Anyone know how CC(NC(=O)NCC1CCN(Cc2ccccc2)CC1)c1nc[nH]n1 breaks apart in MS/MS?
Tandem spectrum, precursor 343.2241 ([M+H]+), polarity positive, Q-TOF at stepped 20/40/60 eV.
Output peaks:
mz	relative abundance	Ion
91.055	81	C7H7+
96.056	52	C4H6N3+
113.083	10	C4H9N4+
139.087	2	C7H11N2O+
188.144	7	C13H18N+
231.150	100	C14H19N2O+
343.225	43	C18H27N6O+
Ion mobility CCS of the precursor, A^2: 183.7
